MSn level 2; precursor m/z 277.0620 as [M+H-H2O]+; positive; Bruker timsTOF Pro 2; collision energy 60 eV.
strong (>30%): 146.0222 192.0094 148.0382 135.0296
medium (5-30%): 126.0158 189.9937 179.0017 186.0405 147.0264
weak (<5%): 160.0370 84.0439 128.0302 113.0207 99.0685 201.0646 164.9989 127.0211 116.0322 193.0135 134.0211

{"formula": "C11H13F3N2O2S", "fragments": "192.0094 C7H5F3NS+, 189.9937 C7H3F3NS+, 179.0017 C6H4F3NS+, 148.0382 C6H5F3N+, 146.0222 C6H3F3N+, 128.0302 C6H4F2N+, 99.0685 C5H9NO+, 84.0439 C4H6NO+", "smiles": "CC(CO)NC(=O)CSc1ccc(C(F)(F)F)cn1", "name": "N-(1-hydroxypropan-2-yl)-2-{[5-(trifluoromethyl)pyridin-2-yl]sulfanyl}acetamide"}
